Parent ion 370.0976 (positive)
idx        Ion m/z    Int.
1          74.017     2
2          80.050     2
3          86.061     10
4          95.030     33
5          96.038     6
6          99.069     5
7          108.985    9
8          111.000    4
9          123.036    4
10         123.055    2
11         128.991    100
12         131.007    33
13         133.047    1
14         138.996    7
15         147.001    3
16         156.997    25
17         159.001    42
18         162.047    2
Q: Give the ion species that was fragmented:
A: [M+H]+
Q: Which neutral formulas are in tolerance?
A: C15H22Cl2FNO4 (-1.8 ppm), C16H17ClFN3O4 (+3.1 ppm), C13H19Cl2F2N5O (-8.5 ppm); 129 CHNOPSFCl formulas within 10 ppm
Q: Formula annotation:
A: C16H17ClFN3O4
Q: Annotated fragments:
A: 159.001 C7H5ClFO+, 131.007 C6H5ClF+, 128.991 C6H3ClF+, 99.069 C5H9NO+, 96.038 C6H5F+, 95.030 C6H4F+, 86.061 C4H8NO+
Q: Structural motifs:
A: amide; alcohol; benzene ring; pyrrolidine; aryl fluoride; aryl chloride
Q: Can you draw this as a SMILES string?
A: CCc1nnc(C2CC(O)CN2C(=O)COc2ccc(F)c(Cl)c2)o1
Q: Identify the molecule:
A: 2-(3-chloro-4-fluorophenoxy)-1-[(2R,4R)-2-(5-ethyl-1,3,4-oxadiazol-2-yl)-4-hydroxypyrrolidin-1-yl]ethan-1-one
Q: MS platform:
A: Bruker timsTOF Pro 2
Q: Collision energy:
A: 60 eV
Q: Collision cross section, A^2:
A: 252.7
